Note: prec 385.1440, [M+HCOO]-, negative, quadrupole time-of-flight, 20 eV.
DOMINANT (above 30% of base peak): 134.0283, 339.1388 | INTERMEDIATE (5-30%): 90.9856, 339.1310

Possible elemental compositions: C16H24N2O4S (+0.3 ppm), C24H20O2 (-1.6 ppm), C14H29O5PS (-4.5 ppm), C15H27Cl2FN2O (-7.8 ppm); 58 CHNOPSFCl formulas within 10 ppm
Molecular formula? C16H24N2O4S
Elemental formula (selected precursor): C17H25N2O6S-
Annotate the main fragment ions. 339.1388 C16H23N2O4S-; 134.0283 C4H8NO2S-; 90.9856 C2H3O2S-
Losses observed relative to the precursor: CH2O2 (formic acid from the adduct) to 339.1388
Double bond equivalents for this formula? 6
Functional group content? amide; sulfonamide; benzene ring
Elucidated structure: CN1CCC(C(=O)NCCc2ccc(OC(C)C)cc2)S1(=O)=O
Chemical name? 2-methyl-1,1-dioxo-N-{2-[4-(propan-2-yloxy)phenyl]ethyl}-1lambda6,2-thiazolidine-5-carboxamide
